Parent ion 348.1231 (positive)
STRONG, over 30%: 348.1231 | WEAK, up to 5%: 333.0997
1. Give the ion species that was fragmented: [M]+
2. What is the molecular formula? C21H18NO4+
3. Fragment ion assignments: 333.0997 C20H15NO4+
4. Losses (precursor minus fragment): CH3 (a methyl radical) to 333.0997
5. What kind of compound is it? Alkaloids and derivatives > Benzophenanthridine alkaloids > Quaternary benzophenanthridine alkaloids
6. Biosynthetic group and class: Alkaloids; Tyrosine alkaloids; Isoquinoline alkaloids
7. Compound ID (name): chelerythrine
8. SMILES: c1c2c(cc3ccc4c5ccc(OC)c(OC)c5c[n+](C)c4c13)OCO2
9. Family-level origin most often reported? Papaveraceae
10. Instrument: Orbitrap ID-X
11. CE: NCE 20%
